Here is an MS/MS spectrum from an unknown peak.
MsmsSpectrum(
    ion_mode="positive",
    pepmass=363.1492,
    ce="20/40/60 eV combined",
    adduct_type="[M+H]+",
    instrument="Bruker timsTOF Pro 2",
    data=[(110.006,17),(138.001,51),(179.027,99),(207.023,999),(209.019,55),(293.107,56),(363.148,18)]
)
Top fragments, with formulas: 293.107 C13H17N4O2S+; 179.027 C8H7N2OS+. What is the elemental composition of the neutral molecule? C17H22N4O3S. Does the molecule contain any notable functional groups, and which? amide, piperazine, thiophene, pyrimidine. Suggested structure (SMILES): n1(C)cnc2sc(C(=O)N3CCN(C(=O)C(C)C)CC3)c(C)c2c1=O.
